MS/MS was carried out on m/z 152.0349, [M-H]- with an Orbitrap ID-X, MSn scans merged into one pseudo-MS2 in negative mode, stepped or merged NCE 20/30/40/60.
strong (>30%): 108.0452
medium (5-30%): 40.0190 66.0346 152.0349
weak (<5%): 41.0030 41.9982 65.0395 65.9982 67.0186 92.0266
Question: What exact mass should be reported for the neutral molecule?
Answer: 153.0426
Question: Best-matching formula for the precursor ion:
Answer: C7H6NO3-
Question: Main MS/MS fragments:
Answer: 108.0452 C6H6NO-
Question: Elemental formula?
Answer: C7H7NO3
Question: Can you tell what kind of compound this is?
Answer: Benzenoids > Benzene and substituted derivatives > Benzoic acids and derivatives
Question: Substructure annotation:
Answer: carboxylic acid, phenol, aniline nitrogen, benzene ring
Question: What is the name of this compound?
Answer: 4-Aminosalicylic acid
Question: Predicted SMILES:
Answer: Nc1ccc(C(=O)O)c(O)c1
